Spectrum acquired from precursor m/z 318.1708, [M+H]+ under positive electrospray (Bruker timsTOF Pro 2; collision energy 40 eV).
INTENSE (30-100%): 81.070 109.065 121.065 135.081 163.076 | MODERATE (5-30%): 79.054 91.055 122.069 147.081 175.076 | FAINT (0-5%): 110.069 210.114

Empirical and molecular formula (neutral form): C18H23NO4. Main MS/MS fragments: 163.076 C10H11O2+, 135.081 C9H11O+, 121.065 C8H9O+, 109.065 C7H9O+, 81.070 C6H9+. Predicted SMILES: COc1ccccc1CC(CNC(=O)C1C2CCCC21)C(=O)O.
